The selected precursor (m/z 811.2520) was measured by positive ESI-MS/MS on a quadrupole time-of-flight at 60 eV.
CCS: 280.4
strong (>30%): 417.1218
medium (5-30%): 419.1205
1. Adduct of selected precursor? [2M+Na]+
2. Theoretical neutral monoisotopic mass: 394.1311
3. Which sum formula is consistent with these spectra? C17H22N4O5S
